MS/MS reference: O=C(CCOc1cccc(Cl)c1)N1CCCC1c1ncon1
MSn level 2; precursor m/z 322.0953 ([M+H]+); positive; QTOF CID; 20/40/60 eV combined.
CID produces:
| m/z | rel. int. | ion |
|---|---|---|
| 70.066 | 40 | C4H8N+ |
| 75.024 | 3 | C6H3+ |
| 77.040 | 6 | C6H5+ |
| 111.000 | 51 | C6H4Cl+ |
| 113.016 | 12 | C6H6Cl+ |
| 139.006 | 3 |  |
| 140.083 | 100 | C6H10N3O+ |
| 141.011 | 46 | C7H6ClO+ |
| 183.021 | 19 | C9H8ClO2+ |
| 194.093 | 29 | C9H12N3O2+ |
| 252.079 | 11 | C13H15ClNO2+ |
| 322.096 | 83 | C15H17ClN3O3+ |
CCS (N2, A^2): 171.7
